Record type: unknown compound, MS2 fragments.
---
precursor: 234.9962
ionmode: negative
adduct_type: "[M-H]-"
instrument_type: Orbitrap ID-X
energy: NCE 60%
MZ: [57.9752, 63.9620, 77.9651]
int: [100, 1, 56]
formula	C5H8N4O3S2
smiles	n1(C)nc(S(N)(=O)=O)sc1=NC(C)=O
name	methazolamide
